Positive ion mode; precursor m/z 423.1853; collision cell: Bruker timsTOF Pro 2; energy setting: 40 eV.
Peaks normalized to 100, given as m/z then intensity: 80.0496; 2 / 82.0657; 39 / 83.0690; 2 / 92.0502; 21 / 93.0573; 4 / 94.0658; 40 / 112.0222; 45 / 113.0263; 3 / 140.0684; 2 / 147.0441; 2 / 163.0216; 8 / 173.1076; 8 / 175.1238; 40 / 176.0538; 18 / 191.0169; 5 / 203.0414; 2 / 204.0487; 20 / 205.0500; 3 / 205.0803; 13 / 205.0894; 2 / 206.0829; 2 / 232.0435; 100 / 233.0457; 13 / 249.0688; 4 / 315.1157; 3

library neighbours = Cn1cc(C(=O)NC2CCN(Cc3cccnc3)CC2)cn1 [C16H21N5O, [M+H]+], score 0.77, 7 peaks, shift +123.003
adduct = [M+H]+
formula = C23H26N4O2S
smiles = Cc1nc(COc2cccc(C(=O)NC3CCN(Cc4cccnc4)CC3)c2)cs1
